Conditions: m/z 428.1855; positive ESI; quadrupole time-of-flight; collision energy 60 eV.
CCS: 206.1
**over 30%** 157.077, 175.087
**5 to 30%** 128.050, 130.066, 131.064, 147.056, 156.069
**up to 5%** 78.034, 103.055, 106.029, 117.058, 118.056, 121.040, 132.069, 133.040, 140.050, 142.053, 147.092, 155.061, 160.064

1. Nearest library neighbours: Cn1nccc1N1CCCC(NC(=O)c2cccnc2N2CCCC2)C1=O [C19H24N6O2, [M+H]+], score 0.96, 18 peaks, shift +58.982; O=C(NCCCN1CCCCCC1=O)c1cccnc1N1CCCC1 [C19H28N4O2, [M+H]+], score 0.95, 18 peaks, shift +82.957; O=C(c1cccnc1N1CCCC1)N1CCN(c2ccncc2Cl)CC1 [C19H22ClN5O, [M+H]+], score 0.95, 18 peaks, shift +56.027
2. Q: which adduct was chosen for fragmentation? [M+H]+
3. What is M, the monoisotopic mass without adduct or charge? 427.1775
4. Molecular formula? C22H26ClN5O2
5. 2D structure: c1ccc(NC(=O)CN2CCN(C(=O)c3cccnc3N3CCCC3)CC2)c(Cl)c1
